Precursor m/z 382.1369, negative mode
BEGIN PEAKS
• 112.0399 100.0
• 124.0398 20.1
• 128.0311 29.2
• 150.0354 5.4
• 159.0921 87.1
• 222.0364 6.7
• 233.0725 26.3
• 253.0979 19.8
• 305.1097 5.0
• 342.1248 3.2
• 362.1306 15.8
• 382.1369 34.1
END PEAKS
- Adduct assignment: [M-H]-
- Possible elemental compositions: C21H19F2N3O2 (-0.9 ppm), C16H31ClNO3PS (-2.4 ppm), C14H25NO11 (+3.7 ppm); 49 CHNOPSFCl formulas within 5 ppm
- Deduce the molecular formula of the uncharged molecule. C21H19F2N3O2
- RDB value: 13
- Key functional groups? amide; lactam; benzene ring; indole; aryl fluoride
- SMILES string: CN(Cc1cc2ccccc2[nH]1)C(=O)C1CC(=O)N(c2c(F)cccc2F)C1
- Putative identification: 1-(2,6-difluorophenyl)-N-[(1H-indol-2-yl)methyl]-N-methyl-5-oxopyrrolidine-3-carboxamide
- Instrument: Orbitrap ID-X
- Collision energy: 20% (normalized)
